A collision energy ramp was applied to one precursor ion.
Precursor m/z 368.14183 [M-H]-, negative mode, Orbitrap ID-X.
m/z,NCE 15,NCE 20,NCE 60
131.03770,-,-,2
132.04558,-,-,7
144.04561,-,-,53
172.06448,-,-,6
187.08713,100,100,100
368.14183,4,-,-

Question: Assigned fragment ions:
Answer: 187.08713 C11H11N2O-; 144.04561 C9H6NO-
Question: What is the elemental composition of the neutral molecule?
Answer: C20H20FN3O3
Question: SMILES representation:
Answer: COc1cc(F)cc(CNC(=O)N2CCC3(C2)C(=O)Nc2ccccc23)c1
